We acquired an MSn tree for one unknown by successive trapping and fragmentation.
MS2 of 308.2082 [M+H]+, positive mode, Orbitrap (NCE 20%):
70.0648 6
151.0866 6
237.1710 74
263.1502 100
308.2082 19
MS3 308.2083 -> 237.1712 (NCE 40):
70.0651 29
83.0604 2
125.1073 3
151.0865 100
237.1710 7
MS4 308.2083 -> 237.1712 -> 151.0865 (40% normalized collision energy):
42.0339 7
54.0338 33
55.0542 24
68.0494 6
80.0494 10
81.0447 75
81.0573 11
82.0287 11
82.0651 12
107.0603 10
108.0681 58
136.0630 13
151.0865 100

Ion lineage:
C15H26N5O2+ -(C3H5NO)-> C12H21N4O+ -(C4H10N2)-> C8H11N2O+
{"formula": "C15H25N5O2", "smiles": "CCNC(=O)N1CCC(NC(=O)c2cc(C(C)C)nn2C)C1"}
